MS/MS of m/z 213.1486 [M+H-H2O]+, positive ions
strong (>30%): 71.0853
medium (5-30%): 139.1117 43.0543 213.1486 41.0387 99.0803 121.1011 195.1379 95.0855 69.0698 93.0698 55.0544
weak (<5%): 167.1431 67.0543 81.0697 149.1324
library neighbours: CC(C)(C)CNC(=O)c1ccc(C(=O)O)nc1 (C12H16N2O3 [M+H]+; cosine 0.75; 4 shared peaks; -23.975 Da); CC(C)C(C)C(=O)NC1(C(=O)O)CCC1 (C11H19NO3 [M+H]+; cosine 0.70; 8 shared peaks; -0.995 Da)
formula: C12H22O4
fragments: 139.1117 C9H15O+, 99.0803 C6H11O+, 71.0853 C5H11+, 43.0543 C3H7+, 41.0387 C3H5+
rdbe: 2
class: Organoheterocyclic compounds / Oxolanes
smiles: CC(C(O)CC)C1CCC(C(C)C(=O)O)O1
instrument: Orbitrap ID-X
collision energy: NCE 20/30/60 merged
